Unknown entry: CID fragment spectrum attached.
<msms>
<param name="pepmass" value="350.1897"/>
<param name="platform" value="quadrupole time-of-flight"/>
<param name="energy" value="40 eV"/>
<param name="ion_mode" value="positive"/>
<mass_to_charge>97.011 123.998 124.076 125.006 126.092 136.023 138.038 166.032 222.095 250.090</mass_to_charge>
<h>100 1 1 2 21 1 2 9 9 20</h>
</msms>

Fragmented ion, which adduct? [M+H]+. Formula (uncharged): C18H27N3O2S. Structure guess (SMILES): CN1CCN(Cc2ccc(C(=O)N3CCOC4CCCC43)s2)CC1.
